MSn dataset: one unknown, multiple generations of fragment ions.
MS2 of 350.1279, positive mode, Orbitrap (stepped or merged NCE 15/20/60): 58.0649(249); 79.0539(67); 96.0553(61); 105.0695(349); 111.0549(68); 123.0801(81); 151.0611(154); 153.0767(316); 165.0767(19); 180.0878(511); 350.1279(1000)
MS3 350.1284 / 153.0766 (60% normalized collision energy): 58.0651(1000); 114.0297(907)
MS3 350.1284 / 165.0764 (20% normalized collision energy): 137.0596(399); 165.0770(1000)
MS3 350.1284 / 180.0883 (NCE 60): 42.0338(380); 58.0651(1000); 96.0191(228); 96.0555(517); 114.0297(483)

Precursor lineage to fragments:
C15H20N5O3S+, minus C9H11NO2S gives C6H9N4O+
C15H20N5O3S+, minus C8H11NO2S gives C7H9N4O+
C15H20N5O3S+, minus C8H10O2S gives C7H10N5O+
adduct: [M+H]+
formula: C15H19N5O3S
smiles: Cc1ccc(S(=O)(=O)NCc2nnc3n2CCN(C)C3=O)c(C)c1
